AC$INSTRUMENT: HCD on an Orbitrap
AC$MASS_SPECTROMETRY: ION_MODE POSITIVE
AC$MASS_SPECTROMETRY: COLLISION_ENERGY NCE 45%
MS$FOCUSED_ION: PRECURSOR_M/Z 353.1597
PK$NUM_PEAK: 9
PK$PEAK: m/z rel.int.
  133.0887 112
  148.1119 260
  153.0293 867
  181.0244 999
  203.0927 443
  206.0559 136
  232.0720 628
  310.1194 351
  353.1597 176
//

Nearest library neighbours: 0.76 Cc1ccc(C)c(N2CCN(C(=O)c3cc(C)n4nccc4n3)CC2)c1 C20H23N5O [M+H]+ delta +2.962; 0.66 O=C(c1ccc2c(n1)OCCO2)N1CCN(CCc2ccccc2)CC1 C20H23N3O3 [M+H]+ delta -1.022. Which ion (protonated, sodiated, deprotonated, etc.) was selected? [M+H]+. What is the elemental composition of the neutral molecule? C19H20N4O3. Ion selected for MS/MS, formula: C19H21N4O3+. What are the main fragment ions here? 310.1194 C17H16N3O3+, 232.0720 C11H10N3O3+, 206.0559 C9H8N3O3+, 203.0927 C10H11N4O+, 148.1119 C10H14N+, 133.0887 C9H11N+. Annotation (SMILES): Cc1cccc(N2CCN(C(=O)c3ccc4oc(=O)[nH]c4n3)CC2)c1C. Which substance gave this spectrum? 5-[4-(2,3-dimethylphenyl)piperazine-1-carbonyl]-2H,3H-[1,3]oxazolo[4,5-b]pyridin-2-one.
